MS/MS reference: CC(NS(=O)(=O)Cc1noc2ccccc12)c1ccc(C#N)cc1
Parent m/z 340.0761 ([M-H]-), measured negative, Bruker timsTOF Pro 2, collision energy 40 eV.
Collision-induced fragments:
130.0663: 999 (C9H8N-)
128.0511: 350 (C9H6N-)
118.0304: 221 (C7H4NO-)
102.0352: 144 (C7H4N-)
106.0425: 76
63.9628: 56 (O2S-)
132.0442: 38 (C8H6NO-)
Ion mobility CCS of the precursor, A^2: 175.3
